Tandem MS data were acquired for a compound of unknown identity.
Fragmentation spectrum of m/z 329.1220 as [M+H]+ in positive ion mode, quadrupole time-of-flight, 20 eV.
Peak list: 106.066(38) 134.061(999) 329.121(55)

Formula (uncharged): C17H14F2N4O
Candidate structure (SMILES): O=C(CCc1ccccn1)Nc1cc(-c2cccc(F)c2F)n[nH]1
